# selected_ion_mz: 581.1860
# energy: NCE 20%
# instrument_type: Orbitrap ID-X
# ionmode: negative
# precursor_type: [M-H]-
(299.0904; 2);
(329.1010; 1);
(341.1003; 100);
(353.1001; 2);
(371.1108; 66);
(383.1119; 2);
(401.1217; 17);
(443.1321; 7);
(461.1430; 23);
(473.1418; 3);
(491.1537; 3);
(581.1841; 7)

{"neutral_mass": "582.1949", "formula": "C27H34O14", "neutral_losses": "C6H12O6 (a hexose) to 401.1217", "class": "Linear 1,3-diarylpropanoids / Chalcones and dihydrochalcones", "smiles": "C(O)C1OC(c2c(O)c(C(=O)CCc3ccccc3)c(O)c(C3OC(CO)C(O)C(O)C3O)c2O)C(O)C(O)C1O"}
